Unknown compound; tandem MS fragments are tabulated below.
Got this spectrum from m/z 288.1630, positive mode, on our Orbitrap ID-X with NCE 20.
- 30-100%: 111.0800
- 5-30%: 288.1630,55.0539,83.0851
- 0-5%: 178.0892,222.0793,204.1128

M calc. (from [M+H]+): 288.1630 - 1.0073 = 287.1557 Da
Accurate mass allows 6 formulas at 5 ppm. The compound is C14H25NO3S (+0.7 ppm, 3 rings plus double bonds).
Working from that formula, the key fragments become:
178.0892 C7H16NO2S+, loss of C7H10O
111.0800 C7H11O+, loss of C7H15NO2S
83.0851 C6H11+, loss of C8H15NO3S
55.0539 C4H7+, loss of C10H19NO3S
Substructure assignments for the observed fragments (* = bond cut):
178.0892 *N1CCCC(S(C)(=O)=O)CC1
111.0800 *C(=O)C1(CCC)CC1
83.0851 *C1(CCC)CC1
55.0539 *CC1(*)CC1
Pretty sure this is CCCC1(C(=O)N2CCCC(S(C)(=O)=O)CC2)CC1 - formula checks out as C14H25NO3S.
